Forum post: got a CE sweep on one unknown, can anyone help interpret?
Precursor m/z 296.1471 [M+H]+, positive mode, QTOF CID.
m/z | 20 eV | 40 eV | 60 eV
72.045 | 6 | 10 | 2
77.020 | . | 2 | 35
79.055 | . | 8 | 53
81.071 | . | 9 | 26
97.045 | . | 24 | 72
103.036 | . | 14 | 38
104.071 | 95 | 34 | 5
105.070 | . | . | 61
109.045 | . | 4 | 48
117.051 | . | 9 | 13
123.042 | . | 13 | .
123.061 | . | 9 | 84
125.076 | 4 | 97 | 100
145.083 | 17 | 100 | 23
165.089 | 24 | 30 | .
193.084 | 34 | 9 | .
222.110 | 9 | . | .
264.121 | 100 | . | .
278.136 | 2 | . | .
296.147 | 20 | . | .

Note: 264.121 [C12H17F3NO2+] is the top peak at low CE, replaced by 125.076 [C8H10F+] once the energy is high.
{"fragments": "264.121 C12H17F3NO2+, 193.084 C9H12F3O+, 165.089 C8H12F3+, 145.083 C8H11F2+, 125.076 C8H10F+, 123.061 C8H8F+, 123.042 C5H6F3+, 117.051 C6H7F2+", "formula": "C13H20F3NO3", "smiles": "COC(=O)CCNC(=O)CC1CCC(C(F)(F)F)CC1"}
